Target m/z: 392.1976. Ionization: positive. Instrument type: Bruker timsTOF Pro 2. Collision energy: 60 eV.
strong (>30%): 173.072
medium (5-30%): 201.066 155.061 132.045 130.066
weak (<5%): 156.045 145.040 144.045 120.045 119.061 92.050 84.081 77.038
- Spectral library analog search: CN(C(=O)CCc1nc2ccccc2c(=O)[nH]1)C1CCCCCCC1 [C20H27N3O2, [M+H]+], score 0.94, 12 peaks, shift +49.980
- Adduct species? [M+H]+
- Which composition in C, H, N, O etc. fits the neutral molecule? C23H25N3O3
- Assign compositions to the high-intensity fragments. 201.066 C11H9N2O2+, 173.072 C10H9N2O+, 155.061 C10H7N2+, 120.045 C7H6NO+, 92.050 C6H6N+
- Which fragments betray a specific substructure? 84.081 = tetrahydropyridinium (piperidine type)
- Tentative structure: Cc1ccc(OC2CCN(C(=O)CCc3nc4ccccc4c(=O)[nH]3)CC2)cc1
